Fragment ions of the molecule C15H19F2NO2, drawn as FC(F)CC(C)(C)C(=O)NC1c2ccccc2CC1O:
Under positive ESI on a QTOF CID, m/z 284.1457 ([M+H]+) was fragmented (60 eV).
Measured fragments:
abundant: m/z 77.039 [C6H5+] 79.054 [C6H7+] 103.055 [C8H7+] 105.070 [C8H9+] 115.055 [C9H7+]
less abundant: m/z 87.061 [C5H8F+] 91.054 [C7H7+] 133.066
